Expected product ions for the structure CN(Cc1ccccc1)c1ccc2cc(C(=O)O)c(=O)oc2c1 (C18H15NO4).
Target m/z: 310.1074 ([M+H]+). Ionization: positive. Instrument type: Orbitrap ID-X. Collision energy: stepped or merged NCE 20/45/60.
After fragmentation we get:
91.0541 100
218.0452 2
292.0971 30
310.1076 15
